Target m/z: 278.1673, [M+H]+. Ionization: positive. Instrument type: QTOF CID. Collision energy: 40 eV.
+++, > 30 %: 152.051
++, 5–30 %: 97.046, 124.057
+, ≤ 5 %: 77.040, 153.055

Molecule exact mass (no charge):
277.1590
Precursor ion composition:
C15H21FN3O+
Peak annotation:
152.051 C8H7FNO+; 124.057 C7H7FN+; 97.046 C6H6F+
What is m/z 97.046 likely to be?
C6H6F+
Lost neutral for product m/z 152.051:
C7H14N2
State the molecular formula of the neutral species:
C15H20FN3O
IHD?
7
Which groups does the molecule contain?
amide; secondary amine; aniline nitrogen; benzene ring; piperidine; pyrrolidine; aryl fluoride
Report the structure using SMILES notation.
CNc1ccc(C(=O)N2CCCC3CNCC32)cc1F
